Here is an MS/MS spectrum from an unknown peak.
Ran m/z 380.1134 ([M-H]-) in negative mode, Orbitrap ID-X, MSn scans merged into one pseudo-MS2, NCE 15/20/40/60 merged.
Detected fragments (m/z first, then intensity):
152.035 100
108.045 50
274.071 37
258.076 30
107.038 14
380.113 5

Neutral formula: C21H19NO6. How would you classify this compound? Benzenoids > Benzene and substituted derivatives > Phenylmethylamines. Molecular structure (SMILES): O=C(O)c1cc(N(Cc2ccccc2O)Cc2cc(O)ccc2O)ccc1O. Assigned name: Lavendustin A.
